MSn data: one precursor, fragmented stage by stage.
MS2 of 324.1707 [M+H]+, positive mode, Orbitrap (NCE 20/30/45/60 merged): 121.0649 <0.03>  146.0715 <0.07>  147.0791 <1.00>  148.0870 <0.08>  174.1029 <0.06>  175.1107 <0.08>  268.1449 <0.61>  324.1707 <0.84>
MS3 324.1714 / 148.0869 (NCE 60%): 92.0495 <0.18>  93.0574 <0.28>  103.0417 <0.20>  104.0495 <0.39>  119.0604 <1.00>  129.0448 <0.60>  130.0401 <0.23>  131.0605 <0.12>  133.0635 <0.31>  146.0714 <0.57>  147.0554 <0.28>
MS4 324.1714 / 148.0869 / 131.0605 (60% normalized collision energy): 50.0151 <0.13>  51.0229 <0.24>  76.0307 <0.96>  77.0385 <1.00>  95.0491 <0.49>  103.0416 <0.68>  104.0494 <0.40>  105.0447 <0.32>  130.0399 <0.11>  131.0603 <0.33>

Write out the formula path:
C19H22N3O2+, minus C11H12O2 gives C8H10N3+, minus H3N gives C8H7N2+
{"formula": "C19H21N3O2", "smiles": "CCC(=O)N=c1n(C)c2ccccc2n1CCOc1ccccc1", "name": "N-[1-methyl-3-(2-phenoxyethyl)-1,3-dihydro-2H-benzimidazol-2-ylidene]propanamide"}
